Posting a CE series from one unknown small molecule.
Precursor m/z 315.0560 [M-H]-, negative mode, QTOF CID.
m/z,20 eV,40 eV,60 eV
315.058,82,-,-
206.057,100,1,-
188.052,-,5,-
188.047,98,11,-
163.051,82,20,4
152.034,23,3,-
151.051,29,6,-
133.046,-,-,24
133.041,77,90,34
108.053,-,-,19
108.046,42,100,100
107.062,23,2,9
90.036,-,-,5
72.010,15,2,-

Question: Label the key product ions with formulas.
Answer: 163.051 C8H7N2O2-, 151.051 C7H7N2O2-, 133.041 C7H5N2O-, 108.046 C6H6NO-, 107.062 C6H7N2-
Question: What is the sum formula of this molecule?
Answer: C14H12N4O3S
Question: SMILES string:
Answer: Cc1ccc(C(=O)NCc2nc(-c3ccsc3)no2)c(=O)[nH]1
